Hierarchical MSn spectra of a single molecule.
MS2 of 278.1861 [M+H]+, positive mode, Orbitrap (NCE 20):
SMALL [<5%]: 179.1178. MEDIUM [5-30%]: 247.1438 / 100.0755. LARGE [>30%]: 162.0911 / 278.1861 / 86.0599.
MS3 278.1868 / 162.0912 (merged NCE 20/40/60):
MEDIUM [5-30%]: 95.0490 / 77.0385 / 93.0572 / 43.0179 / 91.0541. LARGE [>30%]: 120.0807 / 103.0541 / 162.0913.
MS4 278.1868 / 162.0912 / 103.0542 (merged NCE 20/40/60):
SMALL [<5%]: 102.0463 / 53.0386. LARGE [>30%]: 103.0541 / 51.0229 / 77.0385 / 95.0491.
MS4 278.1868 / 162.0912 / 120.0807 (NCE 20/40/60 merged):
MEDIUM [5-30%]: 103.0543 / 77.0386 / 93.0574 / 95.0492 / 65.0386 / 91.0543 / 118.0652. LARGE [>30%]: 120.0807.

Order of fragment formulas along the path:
C15H24N3O2+, minus C5H12N2O gives C10H12NO+, minus C2H5NO gives C8H7+
C15H24N3O2+, minus C5H12N2O gives C10H12NO+, minus C2H2O gives C8H10N+
Question: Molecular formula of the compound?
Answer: C15H23N3O2
Question: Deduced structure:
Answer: CNCCCC(=O)NC(C)c1cccc(NC(C)=O)c1
